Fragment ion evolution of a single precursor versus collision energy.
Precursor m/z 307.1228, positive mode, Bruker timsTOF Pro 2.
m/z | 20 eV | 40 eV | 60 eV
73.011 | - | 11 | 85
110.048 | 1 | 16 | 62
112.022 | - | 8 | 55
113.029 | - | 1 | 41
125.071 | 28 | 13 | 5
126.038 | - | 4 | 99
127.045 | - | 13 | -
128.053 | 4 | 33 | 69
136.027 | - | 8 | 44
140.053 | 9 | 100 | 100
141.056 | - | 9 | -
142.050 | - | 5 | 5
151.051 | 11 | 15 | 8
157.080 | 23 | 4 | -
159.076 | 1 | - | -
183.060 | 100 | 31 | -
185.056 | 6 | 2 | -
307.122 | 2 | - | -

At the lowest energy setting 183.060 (C8H11N2OS+) is the base peak; at the highest, 140.053 (C7H10NS+) is.
{"adduct": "[M+H]+", "fragments": "183.060 C8H11N2OS+; 157.080 C7H13N2S+; 151.051 C7H7N2O2+; 140.053 C7H10NS+; 136.027 C6H4N2O2+; 128.053 C6H10NS+; 127.045 C6H9NS+; 126.038 C6H8NS+", "formula": "C14H18N4O2S", "smiles": "COc1ncccc1NC(=O)NCC(C)c1ncc(C)s1", "name": "1-(2-methoxypyridin-3-yl)-3-[2-(5-methyl-1,3-thiazol-2-yl)propyl]urea"}
